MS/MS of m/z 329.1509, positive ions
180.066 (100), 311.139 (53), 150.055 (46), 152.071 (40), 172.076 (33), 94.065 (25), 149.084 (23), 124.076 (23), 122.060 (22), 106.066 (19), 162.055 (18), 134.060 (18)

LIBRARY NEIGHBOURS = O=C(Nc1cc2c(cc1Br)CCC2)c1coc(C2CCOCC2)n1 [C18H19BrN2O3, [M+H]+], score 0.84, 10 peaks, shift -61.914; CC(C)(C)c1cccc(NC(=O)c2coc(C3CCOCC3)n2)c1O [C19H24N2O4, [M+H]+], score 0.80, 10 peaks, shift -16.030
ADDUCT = [M+H]+
NEUTRAL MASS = 328.1423
FORMULA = C18H20N2O4
GROUPS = amide; benzene ring
SMILES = O=C(Nc1ccc2c(c1)CCCO2)c1coc(C2CCOCC2)n1
INSTRUMENT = Bruker timsTOF Pro 2
COLLISION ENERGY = 40 eV
CCS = 185.1
